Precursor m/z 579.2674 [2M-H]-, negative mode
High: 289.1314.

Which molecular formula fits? C14H18N4O3. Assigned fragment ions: 289.1314 C14H17N4O3-. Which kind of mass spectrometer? Bruker timsTOF Pro 2. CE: 20 eV. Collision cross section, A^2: 255.4.
